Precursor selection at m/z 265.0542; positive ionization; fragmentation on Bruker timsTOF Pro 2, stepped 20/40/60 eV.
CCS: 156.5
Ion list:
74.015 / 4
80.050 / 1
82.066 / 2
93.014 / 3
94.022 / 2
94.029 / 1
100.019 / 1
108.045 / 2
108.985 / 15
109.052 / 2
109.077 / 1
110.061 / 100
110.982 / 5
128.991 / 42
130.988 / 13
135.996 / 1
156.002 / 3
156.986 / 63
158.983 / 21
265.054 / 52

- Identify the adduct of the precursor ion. [M+H]+
- Can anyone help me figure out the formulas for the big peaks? 156.986 C7H3ClFO+, 128.991 C6H3ClF+, 74.015 C6H2+
- Loss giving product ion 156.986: C6H8N2
- Provide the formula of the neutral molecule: C13H10ClFN2O
- Unsaturation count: 9
- SMILES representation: Fc1cc(Cl)ccc1C(=O)Nc1ccncc1C
